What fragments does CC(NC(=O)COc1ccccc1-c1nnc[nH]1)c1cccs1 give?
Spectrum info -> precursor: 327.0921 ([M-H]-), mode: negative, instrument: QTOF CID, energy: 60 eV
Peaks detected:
90.0343 4
91.0185 3
118.0301 100
160.0513 11
CCS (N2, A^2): 180.8
